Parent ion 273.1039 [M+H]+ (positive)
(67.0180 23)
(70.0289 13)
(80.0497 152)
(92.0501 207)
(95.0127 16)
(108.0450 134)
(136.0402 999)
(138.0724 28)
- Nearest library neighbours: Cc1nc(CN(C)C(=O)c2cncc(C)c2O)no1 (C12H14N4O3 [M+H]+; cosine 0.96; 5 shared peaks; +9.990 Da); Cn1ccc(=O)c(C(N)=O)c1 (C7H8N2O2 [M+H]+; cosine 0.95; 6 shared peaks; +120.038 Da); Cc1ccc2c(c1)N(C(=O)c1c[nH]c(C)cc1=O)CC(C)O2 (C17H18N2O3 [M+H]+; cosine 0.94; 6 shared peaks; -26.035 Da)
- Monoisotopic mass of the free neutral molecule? 272.0961
- Candidate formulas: C16H17O2P (0.0 ppm), C15H13FN2O2 (+1.9 ppm), C12H14F2N2O3 (-2.3 ppm), C13H18FO3P (-4.2 ppm), C10H16N4O3S (+8.5 ppm); 30 CHNOPSFCl formulas within 10 ppm
- So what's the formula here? C15H13FN2O2
- Determine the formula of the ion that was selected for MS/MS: C15H14FN2O2+
- What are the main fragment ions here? 136.0402 C7H6NO2+, 80.0497 C5H6N+
- What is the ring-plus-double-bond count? 10
- What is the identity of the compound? 5-(6-fluoro-2,3-dihydro-1H-indole-1-carbonyl)-2-methyl-1,4-dihydropyridin-4-one
- Please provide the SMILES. Cc1cc(=O)c(C(=O)N2CCc3ccc(F)cc32)c[nH]1
- Which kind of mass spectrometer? Bruker timsTOF Pro 2
- Energy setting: 40 eV
- Collision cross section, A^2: 159.7
